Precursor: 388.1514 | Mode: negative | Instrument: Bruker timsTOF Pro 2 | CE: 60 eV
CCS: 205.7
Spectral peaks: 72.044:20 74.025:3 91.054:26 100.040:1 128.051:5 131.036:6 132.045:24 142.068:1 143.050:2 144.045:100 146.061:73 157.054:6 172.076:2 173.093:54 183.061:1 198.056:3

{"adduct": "[M-H]-", "formula": "C19H23N3O6", "smiles": "CC(=O)N(CC(=O)O)CC1CN(C(=O)CN2Cc3ccccc3C2=O)CCO1"}
